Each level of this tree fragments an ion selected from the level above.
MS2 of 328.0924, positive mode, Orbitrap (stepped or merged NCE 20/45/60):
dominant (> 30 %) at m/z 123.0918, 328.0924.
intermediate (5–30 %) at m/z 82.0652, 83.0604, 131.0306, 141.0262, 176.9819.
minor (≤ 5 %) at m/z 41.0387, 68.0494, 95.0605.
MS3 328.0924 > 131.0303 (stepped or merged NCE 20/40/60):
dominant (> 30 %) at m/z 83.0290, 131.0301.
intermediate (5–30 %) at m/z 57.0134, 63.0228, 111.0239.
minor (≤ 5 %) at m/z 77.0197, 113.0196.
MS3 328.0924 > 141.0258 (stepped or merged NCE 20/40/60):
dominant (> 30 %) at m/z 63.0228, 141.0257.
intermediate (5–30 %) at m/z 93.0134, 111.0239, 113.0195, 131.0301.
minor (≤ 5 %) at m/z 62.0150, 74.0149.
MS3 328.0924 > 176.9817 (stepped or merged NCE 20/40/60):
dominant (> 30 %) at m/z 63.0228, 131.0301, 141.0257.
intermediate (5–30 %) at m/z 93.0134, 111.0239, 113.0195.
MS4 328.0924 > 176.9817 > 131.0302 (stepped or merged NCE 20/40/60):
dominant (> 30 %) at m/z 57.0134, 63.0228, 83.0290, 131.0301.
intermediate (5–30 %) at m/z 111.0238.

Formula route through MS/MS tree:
C14H16F2N3O2S+ -(C8H13N3)-> C6H3F2O2S+
- What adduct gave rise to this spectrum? [M+H]+
- Neutral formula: C14H15F2N3O2S
- Report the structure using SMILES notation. c1cn(CC2CN(S(=O)(=O)c3cc(F)cc(F)c3)C2)c(C)n1
- Give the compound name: 1-{[1-(3,5-difluorobenzenesulfonyl)azetidin-3-yl]methyl}-2-methyl-1H-imidazole
